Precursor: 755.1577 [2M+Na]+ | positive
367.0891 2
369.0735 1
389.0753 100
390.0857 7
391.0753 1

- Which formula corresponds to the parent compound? C17H16F2N2O3S
- Instrument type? Bruker timsTOF Pro 2
- Energy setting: 20 eV
- Collision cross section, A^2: 262.0
